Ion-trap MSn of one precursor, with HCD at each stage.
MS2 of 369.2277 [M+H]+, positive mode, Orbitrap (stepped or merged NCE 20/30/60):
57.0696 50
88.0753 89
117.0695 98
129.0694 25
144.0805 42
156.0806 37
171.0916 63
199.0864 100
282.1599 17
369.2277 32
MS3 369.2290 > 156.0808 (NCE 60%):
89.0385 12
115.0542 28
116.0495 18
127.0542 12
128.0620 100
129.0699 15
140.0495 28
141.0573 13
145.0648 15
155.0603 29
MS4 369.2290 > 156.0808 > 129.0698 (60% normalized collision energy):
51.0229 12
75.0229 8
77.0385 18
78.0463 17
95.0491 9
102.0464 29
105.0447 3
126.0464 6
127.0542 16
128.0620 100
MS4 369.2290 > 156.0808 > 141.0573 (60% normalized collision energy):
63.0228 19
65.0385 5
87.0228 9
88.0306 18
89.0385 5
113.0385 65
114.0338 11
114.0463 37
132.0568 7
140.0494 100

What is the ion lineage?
C21H29N4O2+ -(C10H19N3O2)-> C11H10N+ -(CHN)-> C10H9+
C21H29N4O2+ -(C10H19N3O2)-> C11H10N+ -(CH3)-> C10H7N+
formula	C21H28N4O2
smiles	o1c(C(C)(C)C)nc(C#N)c1NCC(c1ccc(C)cc1)N1CCOCC1
